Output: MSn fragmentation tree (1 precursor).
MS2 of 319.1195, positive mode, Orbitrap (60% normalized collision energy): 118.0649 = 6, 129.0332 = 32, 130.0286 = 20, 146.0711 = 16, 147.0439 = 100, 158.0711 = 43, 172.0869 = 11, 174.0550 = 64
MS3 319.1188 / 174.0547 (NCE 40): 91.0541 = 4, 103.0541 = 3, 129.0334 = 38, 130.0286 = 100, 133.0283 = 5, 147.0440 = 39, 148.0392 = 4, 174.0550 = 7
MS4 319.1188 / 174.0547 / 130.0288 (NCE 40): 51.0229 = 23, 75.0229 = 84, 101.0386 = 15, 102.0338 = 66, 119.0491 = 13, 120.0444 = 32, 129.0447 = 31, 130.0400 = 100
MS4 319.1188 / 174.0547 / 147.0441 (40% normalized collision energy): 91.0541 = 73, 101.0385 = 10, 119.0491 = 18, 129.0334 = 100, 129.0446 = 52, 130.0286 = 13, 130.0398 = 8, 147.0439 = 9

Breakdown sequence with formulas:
C18H15N4O2+, minus C8H7N3 gives C10H8NO2+, minus C2H4O gives C8H4NO+
C18H15N4O2+, minus C8H7N3 gives C10H8NO2+, minus CHN gives C9H7O2+
- Which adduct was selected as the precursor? [M+H]+
- What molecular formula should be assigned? C18H14N4O2
- Elucidated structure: O=C1c2ccccc2C(=O)N1CCn1ccc(-c2cccnc2)n1
- Proper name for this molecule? 2-{2-[3-(pyridin-3-yl)-1H-pyrazol-1-yl]ethyl}-2,3-dihydro-1H-isoindole-1,3-dione
